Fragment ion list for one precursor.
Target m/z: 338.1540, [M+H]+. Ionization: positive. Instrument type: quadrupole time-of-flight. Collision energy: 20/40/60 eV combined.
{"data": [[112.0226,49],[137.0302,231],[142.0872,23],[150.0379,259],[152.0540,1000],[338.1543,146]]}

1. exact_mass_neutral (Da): 337.1460
2. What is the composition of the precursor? C16H24N3O3S+
3. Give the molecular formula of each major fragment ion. 152.0540 C8H10NS+, 150.0379 C8H8NS+, 137.0302 C7H7NS+, 112.0226 C5H6NS+
4. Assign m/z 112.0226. C5H6NS+
5. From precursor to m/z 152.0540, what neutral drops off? C8H14N2O3
6. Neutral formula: C16H23N3O3S
7. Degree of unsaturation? 7
8. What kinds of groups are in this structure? amide, methoxy, carbamate, piperidine, thiazole
9. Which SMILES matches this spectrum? COC(=O)N1CCCC(C(=O)NC(c2ncc(C)s2)C2CC2)C1
